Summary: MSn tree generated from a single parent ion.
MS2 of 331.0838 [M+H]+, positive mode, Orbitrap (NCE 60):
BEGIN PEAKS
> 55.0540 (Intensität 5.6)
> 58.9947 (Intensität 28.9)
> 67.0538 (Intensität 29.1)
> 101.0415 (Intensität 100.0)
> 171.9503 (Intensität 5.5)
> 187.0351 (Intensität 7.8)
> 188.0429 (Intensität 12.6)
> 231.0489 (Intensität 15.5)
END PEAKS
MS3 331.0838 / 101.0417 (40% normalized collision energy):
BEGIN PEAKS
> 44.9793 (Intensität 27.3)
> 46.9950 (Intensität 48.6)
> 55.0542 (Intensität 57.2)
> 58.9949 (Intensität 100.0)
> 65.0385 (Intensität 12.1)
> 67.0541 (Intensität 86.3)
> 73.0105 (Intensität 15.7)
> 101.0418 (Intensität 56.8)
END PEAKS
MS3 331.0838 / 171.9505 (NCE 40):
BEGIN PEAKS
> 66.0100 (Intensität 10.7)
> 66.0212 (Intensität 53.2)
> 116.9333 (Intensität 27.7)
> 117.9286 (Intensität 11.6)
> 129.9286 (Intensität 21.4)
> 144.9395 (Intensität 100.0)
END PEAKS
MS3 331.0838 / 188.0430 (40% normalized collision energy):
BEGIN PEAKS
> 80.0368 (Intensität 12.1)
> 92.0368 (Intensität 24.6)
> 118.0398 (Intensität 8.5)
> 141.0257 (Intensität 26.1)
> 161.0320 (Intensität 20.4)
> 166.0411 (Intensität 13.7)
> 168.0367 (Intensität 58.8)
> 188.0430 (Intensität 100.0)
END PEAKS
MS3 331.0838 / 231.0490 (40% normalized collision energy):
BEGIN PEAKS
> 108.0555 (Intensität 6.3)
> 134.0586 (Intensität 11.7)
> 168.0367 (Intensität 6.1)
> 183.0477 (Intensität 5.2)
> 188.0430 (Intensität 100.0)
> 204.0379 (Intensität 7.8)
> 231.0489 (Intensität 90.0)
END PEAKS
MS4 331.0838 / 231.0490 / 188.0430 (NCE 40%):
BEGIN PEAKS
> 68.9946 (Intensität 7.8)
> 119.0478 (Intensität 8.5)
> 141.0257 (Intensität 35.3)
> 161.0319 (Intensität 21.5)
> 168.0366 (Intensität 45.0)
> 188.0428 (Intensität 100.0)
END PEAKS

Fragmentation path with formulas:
C13H14F3N4OS+, minus C8H5F3N4O gives C5H9S+
C13H14F3N4OS+, minus C6H9NOS gives C7H5F3N3+
C13H14F3N4OS+, minus C5H8S gives C8H6F3N4O+, minus CHNO gives C7H5F3N3+
Q: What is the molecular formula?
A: C13H13F3N4OS
Q: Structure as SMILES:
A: O=C(NC1CCCSC1)c1nc(C(F)(F)F)n2ccncc12
